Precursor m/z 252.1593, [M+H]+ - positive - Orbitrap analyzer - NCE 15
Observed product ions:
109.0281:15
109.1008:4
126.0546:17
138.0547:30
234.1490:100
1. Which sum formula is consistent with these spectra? C14H21NO3
2. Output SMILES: Cc1ccc(C(=O)NCC2(O)CCCCCC2)o1
